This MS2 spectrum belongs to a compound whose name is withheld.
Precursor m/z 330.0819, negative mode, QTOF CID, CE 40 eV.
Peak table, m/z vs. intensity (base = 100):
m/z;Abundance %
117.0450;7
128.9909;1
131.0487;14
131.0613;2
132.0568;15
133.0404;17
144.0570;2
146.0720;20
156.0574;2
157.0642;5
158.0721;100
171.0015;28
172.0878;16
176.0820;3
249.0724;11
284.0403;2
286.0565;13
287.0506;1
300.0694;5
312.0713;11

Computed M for [M-H]-: 330.0819 + 1.0073 = 331.0892
Mass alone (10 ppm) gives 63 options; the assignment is C17H15ClFN3O, error +1.2 ppm, RDBE 11.
The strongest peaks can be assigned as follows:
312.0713 C17H12ClFN3-, loss of water (H2O)
286.0565 C15H10ClFN3-, loss of C2H4O
172.0878 C10H10N3-, loss of C7H4ClFO
171.0015 C8H5ClFO-, loss of C9H9N3
158.0721 C9H8N3-, loss of C8H6ClFO
146.0720 C8H8N3-, loss of C9H6ClFO
132.0568 C7H6N3-, loss of C10H8ClFO
131.0487 C9H7O-, loss of C8H7ClFN3
117.0450 C7H5N2-, loss of C10H9ClFNO
The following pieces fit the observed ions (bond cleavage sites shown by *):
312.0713 *CCN(CC(*)c1ccc(F)c(Cl)c1)c1nc2ccccc2[nH]1
286.0565 *C(CN(*)c1nc2ccccc2[nH]1)c1ccc(F)c(Cl)c1
172.0878 *CCN(C*)c1nc2ccccc2[nH]1
132.0568 *N(*)c1nc2ccccc2[nH]1
The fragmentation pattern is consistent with Fc1ccc(C2CN(c3nc4ccccc4[nH]3)CCO2)cc1Cl, formula C17H15ClFN3O.
